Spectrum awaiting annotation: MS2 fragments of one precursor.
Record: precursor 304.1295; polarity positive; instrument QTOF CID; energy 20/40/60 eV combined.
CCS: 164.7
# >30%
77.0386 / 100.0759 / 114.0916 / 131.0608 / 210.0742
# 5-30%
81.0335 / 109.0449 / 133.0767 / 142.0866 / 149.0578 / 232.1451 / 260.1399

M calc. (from [M+H]+): 304.1295 - 1.0073 = 303.1222 Da
Searched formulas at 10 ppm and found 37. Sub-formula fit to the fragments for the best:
C15H17N3O4 +1.0 ppm, 98%
C13H22NO5P -4.4 ppm, 95%
C9H18N7O3P +4.5 ppm, 98%
C13H16F3N3O2 +9.1 ppm, 94%
Equal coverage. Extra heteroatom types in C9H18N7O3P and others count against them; C15H17N3O4 stands (+1.0 ppm, RDBE 9).
Working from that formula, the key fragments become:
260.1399 C14H18N3O2+, loss of CO2
232.1451 C13H18N3O+, loss of C2O3
142.0866 C7H12NO2+, loss of C8H6N2O2
133.0767 C8H9N2+, loss of C7H9NO4
131.0608 C8H7N2+, loss of C7H11NO4
114.0916 C6H12NO+, loss of C9H6N2O3
100.0759 C5H10NO+, loss of C10H8N2O3; methylene-morpholinium
81.0335 C5H5O+, loss of C10H13N3O3
77.0386 C6H5+, loss of C9H13N3O4; phenyl
Rough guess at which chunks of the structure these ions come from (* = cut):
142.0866 *CC(=O)N1CCOC(C)C1
100.0759 *N1CCOC(C)C1
77.0386 *c1ccccc1
Annotation: CC1CN(C(=O)Cn2c(-c3ccccc3)noc2=O)CCO1, C15H17N3O4
